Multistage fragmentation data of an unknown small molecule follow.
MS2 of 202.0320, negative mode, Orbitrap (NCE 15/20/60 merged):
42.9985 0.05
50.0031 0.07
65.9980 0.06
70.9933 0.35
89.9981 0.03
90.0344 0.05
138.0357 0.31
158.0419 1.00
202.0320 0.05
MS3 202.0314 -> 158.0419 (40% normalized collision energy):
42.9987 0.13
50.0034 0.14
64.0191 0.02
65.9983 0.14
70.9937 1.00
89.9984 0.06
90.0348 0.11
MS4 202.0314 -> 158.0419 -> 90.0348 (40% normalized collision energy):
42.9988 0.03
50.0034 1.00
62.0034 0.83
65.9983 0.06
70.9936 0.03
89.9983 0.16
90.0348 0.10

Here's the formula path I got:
C8H6F2NO3- -(CO2)-> C7H6F2NO- -(CH2F2O)-> C6H4N-
Adduct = [M-H]-
Formula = C8H7F2NO3
Name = 2-cyclopropyl-4-(difluoromethyl)-1,3-oxazole-5-carboxylic acid
Smiles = FC(F)c1nc(C2CC2)oc1C(=O)O
